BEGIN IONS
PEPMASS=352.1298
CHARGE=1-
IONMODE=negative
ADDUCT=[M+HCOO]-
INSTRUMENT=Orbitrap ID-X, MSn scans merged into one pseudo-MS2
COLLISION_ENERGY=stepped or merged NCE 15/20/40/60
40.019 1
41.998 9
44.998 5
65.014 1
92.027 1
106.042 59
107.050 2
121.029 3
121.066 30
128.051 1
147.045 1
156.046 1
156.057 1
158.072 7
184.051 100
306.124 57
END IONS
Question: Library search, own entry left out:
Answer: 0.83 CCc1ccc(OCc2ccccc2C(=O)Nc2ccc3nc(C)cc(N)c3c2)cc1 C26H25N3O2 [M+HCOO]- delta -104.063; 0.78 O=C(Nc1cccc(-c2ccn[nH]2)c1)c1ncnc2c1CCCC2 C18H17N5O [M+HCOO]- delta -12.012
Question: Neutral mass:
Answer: 307.1321
Question: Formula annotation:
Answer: C18H17N3O2
Question: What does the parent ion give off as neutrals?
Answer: CH2O2 (formic acid from the adduct) to 306.124
Question: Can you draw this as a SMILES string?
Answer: c1cc(CC(=O)Nc2ccc(-c3ccn[nH]3)cc2)cc(OC)c1
Question: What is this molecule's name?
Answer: 2-(3-methoxyphenyl)-N-[4-(1H-pyrazol-3-yl)phenyl]acetamide
